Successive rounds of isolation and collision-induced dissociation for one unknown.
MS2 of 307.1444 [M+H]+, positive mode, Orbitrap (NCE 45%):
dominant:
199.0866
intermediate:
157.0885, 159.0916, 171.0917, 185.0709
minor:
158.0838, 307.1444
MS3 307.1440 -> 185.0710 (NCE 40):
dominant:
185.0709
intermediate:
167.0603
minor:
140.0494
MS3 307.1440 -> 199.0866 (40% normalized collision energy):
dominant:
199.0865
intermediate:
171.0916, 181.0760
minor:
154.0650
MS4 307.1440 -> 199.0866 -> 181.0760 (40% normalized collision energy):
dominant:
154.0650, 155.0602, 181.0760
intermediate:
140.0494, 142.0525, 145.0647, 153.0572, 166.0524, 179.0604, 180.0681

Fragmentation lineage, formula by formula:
C19H19N2O2+ -(C8H10O)-> C11H9N2O+
C19H19N2O2+ -(C7H8O)-> C12H11N2O+ -(H2O)-> C12H9N2+
formula: C19H18N2O2
smiles: Cc1cccc(OCC(=O)Nc2cccc3nc(C)ccc23)c1
